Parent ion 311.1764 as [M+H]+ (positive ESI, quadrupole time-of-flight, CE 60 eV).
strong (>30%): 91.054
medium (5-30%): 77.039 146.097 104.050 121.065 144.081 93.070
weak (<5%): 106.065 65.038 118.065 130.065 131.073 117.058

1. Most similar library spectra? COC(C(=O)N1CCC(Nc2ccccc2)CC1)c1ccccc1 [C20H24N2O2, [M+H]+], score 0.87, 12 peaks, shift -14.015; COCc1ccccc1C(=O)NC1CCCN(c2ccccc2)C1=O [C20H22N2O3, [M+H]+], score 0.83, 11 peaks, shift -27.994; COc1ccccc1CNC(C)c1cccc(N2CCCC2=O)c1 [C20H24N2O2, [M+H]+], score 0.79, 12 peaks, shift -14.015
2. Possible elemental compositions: C12H22N8S (+1.0 ppm), C10H24FN6O2P (+2.9 ppm), C19H22N2O2 (+3.2 ppm), C11H27ClN6S (-4.9 ppm), C15H28ClFO3 (-6.4 ppm); 26 CHNOPSFCl formulas within 10 ppm
3. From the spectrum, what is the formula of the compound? C19H22N2O2
4. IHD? 10
5. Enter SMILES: COc1ccccc1CC(=O)NC1CCN(c2ccccc2)C1
